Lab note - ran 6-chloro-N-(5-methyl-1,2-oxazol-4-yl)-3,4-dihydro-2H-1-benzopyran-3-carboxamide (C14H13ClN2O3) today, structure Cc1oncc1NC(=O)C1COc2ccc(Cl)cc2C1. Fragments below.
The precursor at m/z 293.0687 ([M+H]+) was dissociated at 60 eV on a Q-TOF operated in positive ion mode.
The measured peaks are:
mz,Relative intensity,assignment
77.0394,43.1,C6H5+
78.0474,4.9,C6H6+
102.0468,5.3,C8H6+
103.0550,100.0,C8H7+
110.9999,4.2,C6H4Cl+
131.0498,33.7,C9H7O+
132.0565,21.3,
139.0319,12.7,C8H8Cl+
